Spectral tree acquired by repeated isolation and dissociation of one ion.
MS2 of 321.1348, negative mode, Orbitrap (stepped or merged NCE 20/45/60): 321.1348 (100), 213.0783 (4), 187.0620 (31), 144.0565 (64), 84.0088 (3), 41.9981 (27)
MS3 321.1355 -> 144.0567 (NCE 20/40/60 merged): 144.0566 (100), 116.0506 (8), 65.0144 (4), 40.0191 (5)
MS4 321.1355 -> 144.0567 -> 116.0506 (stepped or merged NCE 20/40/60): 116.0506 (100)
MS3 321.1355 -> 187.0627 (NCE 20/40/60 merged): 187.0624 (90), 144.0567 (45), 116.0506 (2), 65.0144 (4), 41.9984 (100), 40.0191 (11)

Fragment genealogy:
C18H17N4O2- -(C10H11NO2)-> C8H6N3- -(N2)-> C8H6N-
C18H17N4O2- -(C9H10O)-> C9H7N4O-
{"adduct": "[M-H]-", "formula": "C18H18N4O2", "smiles": "O=C(NC(CO)Cc1ccccc1)c1cc(-c2ccccn2)n[nH]1"}
